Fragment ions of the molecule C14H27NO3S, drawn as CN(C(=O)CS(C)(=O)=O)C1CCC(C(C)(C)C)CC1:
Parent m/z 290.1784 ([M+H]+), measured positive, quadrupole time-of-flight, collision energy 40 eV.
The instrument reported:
#mz|abundance
73.0524|33
78.9855|162
81.0700|54
83.0862|582
97.1020|33
104.0178|86
120.9960|334
134.0278|999
152.0384|409
Collision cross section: 173.7
